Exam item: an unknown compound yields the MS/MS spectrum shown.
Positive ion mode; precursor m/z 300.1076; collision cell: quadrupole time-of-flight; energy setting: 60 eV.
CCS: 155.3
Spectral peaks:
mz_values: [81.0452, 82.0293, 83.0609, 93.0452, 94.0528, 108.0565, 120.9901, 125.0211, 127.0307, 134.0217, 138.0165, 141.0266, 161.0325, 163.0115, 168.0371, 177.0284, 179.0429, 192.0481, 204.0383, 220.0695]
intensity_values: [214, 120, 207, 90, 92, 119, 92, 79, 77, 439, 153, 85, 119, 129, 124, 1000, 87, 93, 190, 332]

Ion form [M+H]+; neutral M computed as 300.1076 - 1.0073 = 299.1003.
Elemental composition C12H12F3N5O (+3.1 ppm, RDBE 8), picked from 33 formulas within 10 ppm.
Explaining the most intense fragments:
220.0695 C8H9F3N3O+, loss of C4H4N2
204.0383 C7H5F3N3O+, loss of C5H8N2
177.0284 C6H4F3N2O+, loss of C6H9N3
83.0609 C4H7N2+, loss of C8H6F3N3O
81.0452 C4H5N2+, loss of C8H8F3N3O
The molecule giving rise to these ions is COc1cc(C(F)(F)F)nc(N(C)Cc2ncccn2)n1 (C12H12F3N5O).
